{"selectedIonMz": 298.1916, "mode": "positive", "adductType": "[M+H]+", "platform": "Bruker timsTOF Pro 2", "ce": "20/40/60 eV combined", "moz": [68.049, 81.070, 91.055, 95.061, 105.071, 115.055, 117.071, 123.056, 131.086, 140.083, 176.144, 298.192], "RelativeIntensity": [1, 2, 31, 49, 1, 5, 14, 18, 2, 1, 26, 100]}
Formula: C18H23N3O
Smiles: Cn1cc(CC(=O)N2CCCC2CCc2ccccc2)cn1
